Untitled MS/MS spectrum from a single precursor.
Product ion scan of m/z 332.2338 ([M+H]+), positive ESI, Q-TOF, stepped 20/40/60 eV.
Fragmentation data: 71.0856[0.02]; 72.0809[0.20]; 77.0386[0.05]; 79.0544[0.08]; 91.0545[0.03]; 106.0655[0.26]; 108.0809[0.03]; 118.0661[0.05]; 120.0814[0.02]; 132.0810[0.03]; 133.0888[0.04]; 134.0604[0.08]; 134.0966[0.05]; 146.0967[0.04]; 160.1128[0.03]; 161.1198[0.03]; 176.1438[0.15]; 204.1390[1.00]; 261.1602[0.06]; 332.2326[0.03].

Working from [M+H]+: M = 332.2338 - 1.0073 = 331.2265 Da.
Candidates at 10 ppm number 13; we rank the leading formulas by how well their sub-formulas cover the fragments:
C19H29N3O2 +1.6 ppm, 98%
C12H26FN9O +6.3 ppm, 89%
C14H30ClN7 +4.2 ppm, 65%
We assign C19H29N3O2, which fits the MS/MS peaks best (+1.6 ppm; RDBE = 7).
The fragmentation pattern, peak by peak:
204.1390 C13H18NO+, loss of C6H12N2O
176.1438 C12H18N+, loss of C7H12N2O2
134.0604 C8H8NO+, loss of C11H22N2O
106.0655 C7H8N+, loss of C12H22N2O2
72.0809 C4H10N+, loss of C15H20N2O2
Substructure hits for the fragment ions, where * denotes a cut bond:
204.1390 *C(=O)c1cccc(NC(C)C(C)C)c1C
176.1438 *c1cccc(NC(C)C(C)C)c1C
106.0655 *Nc1cccc(*)c1C
72.0809 *N1CCCC1
Conclusion: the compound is Cc1c(NC(C)C(C)C)cccc1C(=O)NCC(=O)N1CCCC1, formula C19H29N3O2.
